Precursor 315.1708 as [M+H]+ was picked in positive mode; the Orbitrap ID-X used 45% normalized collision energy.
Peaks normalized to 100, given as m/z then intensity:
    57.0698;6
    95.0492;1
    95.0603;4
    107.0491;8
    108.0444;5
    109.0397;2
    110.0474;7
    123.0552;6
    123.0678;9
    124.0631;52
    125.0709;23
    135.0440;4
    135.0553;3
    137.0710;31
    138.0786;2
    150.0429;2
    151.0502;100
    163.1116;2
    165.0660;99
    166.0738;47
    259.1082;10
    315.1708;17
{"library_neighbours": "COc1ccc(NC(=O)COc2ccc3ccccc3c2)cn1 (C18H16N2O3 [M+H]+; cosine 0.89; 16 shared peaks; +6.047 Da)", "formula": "C18H22N2O3", "diagnostic_ions": "57.0698 = butyl cation", "name": "2-(4-tert-butylphenoxy)-N-(6-methoxypyridin-3-yl)acetamide", "smiles": "COc1ccc(NC(=O)COc2ccc(C(C)(C)C)cc2)cn1"}
